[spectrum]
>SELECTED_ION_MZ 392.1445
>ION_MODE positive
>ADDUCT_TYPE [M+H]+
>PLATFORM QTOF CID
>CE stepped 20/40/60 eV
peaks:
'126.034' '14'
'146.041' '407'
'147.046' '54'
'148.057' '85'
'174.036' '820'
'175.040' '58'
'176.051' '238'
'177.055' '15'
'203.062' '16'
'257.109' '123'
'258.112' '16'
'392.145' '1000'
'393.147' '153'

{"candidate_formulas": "C13H22ClN7O5 (+0.3 ppm), C19H22FN3O3S (+1.6 ppm), C16H21ClF3N5O (-3.7 ppm), C13H25Cl2F2N5O2 (+4.8 ppm), C13H29NO8S2 (+9.6 ppm); 123 CHNOPSFCl formulas within 10 ppm", "formula": "C19H22FN3O3S", "fragments": "257.109 C15H14FN2O+, 176.051 C10H7FNO+, 146.041 C9H5FN+", "name": "4-[1-(6-fluoroquinoline-3-carbonyl)piperidin-4-yl]-1lambda6-thiomorpholine-1,1-dione", "smiles": "O=C(c1cnc2ccc(F)cc2c1)N1CCC(N2CCS(=O)(=O)CC2)CC1"}
